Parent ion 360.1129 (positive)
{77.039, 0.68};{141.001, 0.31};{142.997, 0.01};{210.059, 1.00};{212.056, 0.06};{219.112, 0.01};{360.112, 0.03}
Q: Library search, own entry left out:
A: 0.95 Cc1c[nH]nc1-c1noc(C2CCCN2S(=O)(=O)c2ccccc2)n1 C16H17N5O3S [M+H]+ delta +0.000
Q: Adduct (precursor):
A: [M+H]+
Q: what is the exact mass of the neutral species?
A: 359.1052
Q: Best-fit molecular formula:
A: C16H17N5O3S
Q: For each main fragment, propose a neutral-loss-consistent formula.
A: 210.059 C10H12NO2S+; 141.001 C6H5O2S+; 77.039 C6H5+
Q: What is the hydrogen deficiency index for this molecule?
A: 11
Q: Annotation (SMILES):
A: Cc1cc(-c2noc(C3CCCN3S(=O)(=O)c3ccccc3)n2)n[nH]1
Q: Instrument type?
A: Bruker timsTOF Pro 2
Q: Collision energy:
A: stepped 20/40/60 eV
Q: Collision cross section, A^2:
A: 180.4
